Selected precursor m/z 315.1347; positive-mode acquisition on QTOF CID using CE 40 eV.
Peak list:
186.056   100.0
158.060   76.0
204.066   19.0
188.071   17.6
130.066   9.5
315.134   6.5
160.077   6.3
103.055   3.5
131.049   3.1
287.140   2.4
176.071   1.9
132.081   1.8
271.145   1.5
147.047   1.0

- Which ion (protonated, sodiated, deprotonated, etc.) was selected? [M+H]+
- What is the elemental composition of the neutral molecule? C17H18N2O4
- What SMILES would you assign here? Cc1nc(-c2ccco2)ccc1C(=O)N1CCCCC1C(=O)O
